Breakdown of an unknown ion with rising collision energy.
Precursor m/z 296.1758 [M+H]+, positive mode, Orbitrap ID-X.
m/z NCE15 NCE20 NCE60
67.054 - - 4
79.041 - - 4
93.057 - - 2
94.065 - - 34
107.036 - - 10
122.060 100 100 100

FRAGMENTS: 122.060 C7H8NO+, 94.065 C6H8N+
FORMULA: C18H21N3O
SMILES: CCc1[nH]ccc1C(=O)N1CCN(C2CC2)c2ccccc21
